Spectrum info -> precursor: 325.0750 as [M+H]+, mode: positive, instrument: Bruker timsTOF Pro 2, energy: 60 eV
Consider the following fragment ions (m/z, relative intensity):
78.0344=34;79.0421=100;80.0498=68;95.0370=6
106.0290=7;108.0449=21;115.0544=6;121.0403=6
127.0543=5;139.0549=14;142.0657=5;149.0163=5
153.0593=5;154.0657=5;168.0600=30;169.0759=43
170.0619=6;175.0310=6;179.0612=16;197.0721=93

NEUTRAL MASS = 324.0666
FORMULA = C18H13ClN2O2
SMILES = O=C(Nc1ccc(Oc2ccccc2Cl)cc1)c1cccnc1
